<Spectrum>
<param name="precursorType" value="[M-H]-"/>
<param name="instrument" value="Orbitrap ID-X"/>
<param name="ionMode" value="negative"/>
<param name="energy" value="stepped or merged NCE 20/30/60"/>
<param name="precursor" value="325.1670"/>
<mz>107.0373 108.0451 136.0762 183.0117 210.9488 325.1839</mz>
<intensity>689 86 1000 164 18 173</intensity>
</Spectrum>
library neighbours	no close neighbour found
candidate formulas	C18H22N4O2 (0.0 ppm), C9H24FN8O2P (-0.3 ppm), C15H28F2O3S (+4.8 ppm); 17 CHNOPSFCl formulas within 5 ppm
formula	C18H22N4O2
smiles	CCOc1cccc(NC(=O)NC2CCN(c3ccccn3)C2)c1
